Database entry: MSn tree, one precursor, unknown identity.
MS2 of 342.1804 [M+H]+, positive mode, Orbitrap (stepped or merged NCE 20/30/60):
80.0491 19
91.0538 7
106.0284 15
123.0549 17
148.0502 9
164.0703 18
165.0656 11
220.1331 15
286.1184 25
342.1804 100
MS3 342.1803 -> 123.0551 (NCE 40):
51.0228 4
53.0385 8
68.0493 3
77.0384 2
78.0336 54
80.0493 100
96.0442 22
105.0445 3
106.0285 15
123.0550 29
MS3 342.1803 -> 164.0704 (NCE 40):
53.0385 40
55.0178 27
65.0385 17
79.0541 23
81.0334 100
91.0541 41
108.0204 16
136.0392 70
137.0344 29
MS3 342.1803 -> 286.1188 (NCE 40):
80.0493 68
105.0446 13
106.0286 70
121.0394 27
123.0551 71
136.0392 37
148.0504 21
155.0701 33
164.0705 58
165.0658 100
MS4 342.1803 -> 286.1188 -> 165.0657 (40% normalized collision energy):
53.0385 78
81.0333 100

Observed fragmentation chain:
C19H24N3O3+ -(C13H17NO2)-> C6H7N2O+
C19H24N3O3+ -(C10H14N2O)-> C9H10NO2+
C19H24N3O3+ -(C4H8)-> C15H16N3O3+
Q: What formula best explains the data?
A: C19H23N3O3
Q: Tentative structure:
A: C(C)Oc1cc(C=NNC(=O)c2cccnc2)ccc1OCCCC
